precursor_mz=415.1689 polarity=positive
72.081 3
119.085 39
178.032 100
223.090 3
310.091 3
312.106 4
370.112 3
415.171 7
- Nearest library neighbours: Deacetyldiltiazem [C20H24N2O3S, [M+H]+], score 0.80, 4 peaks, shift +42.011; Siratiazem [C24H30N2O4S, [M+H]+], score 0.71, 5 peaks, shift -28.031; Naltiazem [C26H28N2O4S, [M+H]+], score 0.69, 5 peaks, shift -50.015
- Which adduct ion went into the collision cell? [M+H]+
- Formulas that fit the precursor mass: C22H26N2O4S (+0.7 ppm), C20H28FO6P (+2.1 ppm), C25H22F4O (+2.3 ppm), C13H26N4O11 (+4.4 ppm), C12H24F6N6OS (-4.9 ppm); 80 CHNOPSFCl formulas within 5 ppm
- Elemental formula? C22H26N2O4S
- Common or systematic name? diltiazem
- Canonical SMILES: COc1ccc(C2Sc3ccccc3N(CCN(C)C)C(=O)C2OC(C)=O)cc1
- Instrument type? Orbitrap ID-X
- Collision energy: 20% (normalized)
